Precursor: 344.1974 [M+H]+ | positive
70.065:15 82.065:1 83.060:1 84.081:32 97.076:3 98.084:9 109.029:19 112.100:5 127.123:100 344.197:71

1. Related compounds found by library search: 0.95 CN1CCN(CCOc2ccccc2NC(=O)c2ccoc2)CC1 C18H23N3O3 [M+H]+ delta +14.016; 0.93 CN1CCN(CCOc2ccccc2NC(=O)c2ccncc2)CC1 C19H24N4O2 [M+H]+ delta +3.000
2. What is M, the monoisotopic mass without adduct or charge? 343.1896
3. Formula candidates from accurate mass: C19H25N3O3 (+1.5 ppm), C16H32ClF2NS (-3.2 ppm), C13H26N7O2P (+4.6 ppm); 39 CHNOPSFCl formulas within 10 ppm
4. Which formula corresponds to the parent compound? C19H25N3O3
5. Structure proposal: Cc1occc1C(=O)Nc1ccccc1OCCN1CCN(C)CC1
6. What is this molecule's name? 2-methyl-N-{2-[2-(4-methylpiperazin-1-yl)ethoxy]phenyl}furan-3-carboxamide
7. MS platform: Bruker timsTOF Pro 2
8. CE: stepped 20/40/60 eV
9. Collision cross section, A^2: 178.2
